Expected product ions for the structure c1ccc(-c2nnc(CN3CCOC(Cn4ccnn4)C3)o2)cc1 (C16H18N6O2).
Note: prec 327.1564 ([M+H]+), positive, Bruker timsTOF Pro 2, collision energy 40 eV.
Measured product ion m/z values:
(70.065, 7)
(80.049, 5)
(82.065, 16)
(83.073, 23)
(94.065, 6)
(98.060, 16)
(103.055, 6)
(105.034, 11)
(110.061, 5)
(112.076, 41)
(138.067, 5)
(181.109, 100)
CCS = 174.7
